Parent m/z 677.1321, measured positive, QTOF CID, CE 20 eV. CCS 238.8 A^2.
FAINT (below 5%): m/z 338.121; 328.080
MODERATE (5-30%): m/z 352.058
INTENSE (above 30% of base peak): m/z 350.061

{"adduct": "[2M+Na]+", "formula": "C13H17N3O3S2", "rdbe": "7"}
